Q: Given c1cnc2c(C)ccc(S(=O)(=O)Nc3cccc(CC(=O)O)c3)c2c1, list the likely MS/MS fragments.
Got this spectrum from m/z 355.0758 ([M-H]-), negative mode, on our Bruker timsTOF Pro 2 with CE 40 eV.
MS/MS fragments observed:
142.0664 100 C10H8N-
206.0284 71 C10H8NO2S-
247.1242 42
311.0866 32 C17H15N2O2S-
245.1094 10
158.0618 7
194.0971 6
180.0815 6
